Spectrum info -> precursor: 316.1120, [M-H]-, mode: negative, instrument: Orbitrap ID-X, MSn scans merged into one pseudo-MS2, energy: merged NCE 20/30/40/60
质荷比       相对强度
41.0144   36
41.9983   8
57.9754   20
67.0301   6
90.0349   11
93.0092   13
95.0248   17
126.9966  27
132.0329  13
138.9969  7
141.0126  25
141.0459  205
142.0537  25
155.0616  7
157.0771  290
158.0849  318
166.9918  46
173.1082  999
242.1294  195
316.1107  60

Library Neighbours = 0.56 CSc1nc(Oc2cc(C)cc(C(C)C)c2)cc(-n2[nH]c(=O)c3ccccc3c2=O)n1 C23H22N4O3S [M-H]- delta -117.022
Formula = C16H19N3O2S
Smiles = CC(C)(C)c1ccc(NC(=O)CSc2nccc(=O)[nH]2)cc1
Name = N-(4-tert-butylphenyl)-2-[(6-oxo-1,6-dihydro-2-pyrimidinyl)sulfanyl]acetamide
